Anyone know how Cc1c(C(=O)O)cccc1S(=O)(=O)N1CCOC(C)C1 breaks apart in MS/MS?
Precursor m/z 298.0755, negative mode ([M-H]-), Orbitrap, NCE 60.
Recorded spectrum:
s (>30%): 63.9622,64.9701,164.0389
